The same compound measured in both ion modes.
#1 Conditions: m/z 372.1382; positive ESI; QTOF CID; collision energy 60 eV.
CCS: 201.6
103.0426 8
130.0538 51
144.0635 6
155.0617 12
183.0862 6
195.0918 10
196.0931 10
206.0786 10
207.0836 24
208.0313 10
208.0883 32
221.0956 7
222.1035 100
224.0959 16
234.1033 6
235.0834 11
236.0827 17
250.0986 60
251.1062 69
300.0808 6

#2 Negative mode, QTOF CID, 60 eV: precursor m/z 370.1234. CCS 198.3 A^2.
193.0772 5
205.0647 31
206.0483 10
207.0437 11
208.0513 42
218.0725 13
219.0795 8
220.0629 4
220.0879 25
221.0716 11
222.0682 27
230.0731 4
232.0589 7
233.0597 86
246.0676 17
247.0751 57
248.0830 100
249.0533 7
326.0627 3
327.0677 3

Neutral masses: 371.1309 from 372.1382 as [M+H]+, 371.1307 from 370.1234 as [M-H]-.
Formula: C19H21N3O3S
Fragments: from the [M+H]+ precursor, 250.0986 C15H12N3O+, 234.1033 C15H12N3+, 222.1035 C14H12N3+, 130.0538 C8H6N2+, 103.0426 C7H5N+
Smiles: c1(OC(C)C)ccc(Nc2ncnc3ccc(S(C)(=O)=O)cc23)cc1C
